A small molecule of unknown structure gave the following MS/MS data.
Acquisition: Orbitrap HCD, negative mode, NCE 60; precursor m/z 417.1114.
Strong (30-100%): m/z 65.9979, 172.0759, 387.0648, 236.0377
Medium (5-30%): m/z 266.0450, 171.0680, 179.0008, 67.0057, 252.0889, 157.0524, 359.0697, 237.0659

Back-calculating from [M-H]-, 417.1114 + 1.0073 yields a neutral mass of 418.1187 Da.
Mass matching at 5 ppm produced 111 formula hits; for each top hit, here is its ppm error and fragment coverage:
C13H19FN8O5S +0.9 ppm, 100%
C12H17F2N10O3P -1.0 ppm, 100%
C13H17ClF2N10O2 -1.4 ppm, 100%
C20H22N2O6S -2.8 ppm, 100%
Equal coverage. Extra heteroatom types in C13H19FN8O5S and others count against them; C20H22N2O6S stands (-2.8 ppm, RDBE 11).
So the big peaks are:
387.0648 C18H15N2O6S-, loss of C2H6
359.0697 C17H15N2O5S-, loss of C3H6O
236.0377 C11H10NO3S-, loss of C9H11NO3
172.0759 C11H10NO-, loss of C9H11NO5S
157.0524 C10H7NO-, loss of C10H14NO5S
Best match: 4-(3,5-DIMETHYL-1,2-OXAZOL-4-YL)-N-(3,4,5-TRIMETHOXYPHENYL)BENZENE-1-SULFONAMIDE (C20H22N2O6S), SMILES COc1cc(NS(=O)(=O)c2ccc(-c3c(C)noc3C)cc2)cc(OC)c1OC
